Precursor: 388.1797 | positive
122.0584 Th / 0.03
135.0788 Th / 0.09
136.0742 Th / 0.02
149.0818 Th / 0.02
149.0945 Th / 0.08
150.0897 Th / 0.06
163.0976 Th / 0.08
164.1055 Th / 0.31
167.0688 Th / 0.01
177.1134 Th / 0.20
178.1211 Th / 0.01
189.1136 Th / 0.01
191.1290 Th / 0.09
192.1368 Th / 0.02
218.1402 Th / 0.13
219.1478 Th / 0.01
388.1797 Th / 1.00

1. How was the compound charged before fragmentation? [M+H]+
2. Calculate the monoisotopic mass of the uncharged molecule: 387.1729
3. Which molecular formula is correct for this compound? C19H25N5O2S
4. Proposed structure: Cc1ccc(S(=O)(=O)N2CCN(C3=CC4=NC(C)CN4C=N3)CC2)cc1C
5. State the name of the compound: 1-(3,4-DIMETHYLBENZENESULFONYL)-4-{2-METHYL-2H,3H-IMIDAZO[1,2-C]PYRIMIDIN-7-YL}PIPERAZINE
6. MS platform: Orbitrap ID-X
7. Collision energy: NCE 20/60 merged
